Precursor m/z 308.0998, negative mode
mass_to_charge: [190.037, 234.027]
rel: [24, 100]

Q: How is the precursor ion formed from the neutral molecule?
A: [M-H]-
Q: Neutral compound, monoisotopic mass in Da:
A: 309.1073
Q: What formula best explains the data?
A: C12H15N5O5
Q: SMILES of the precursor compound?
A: CC(C)(C)OC(=O)Nc1nc(=O)c2ncn(CC(=O)O)c2[nH]1
Q: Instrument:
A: Orbitrap ID-X
Q: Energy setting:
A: 20% (normalized)
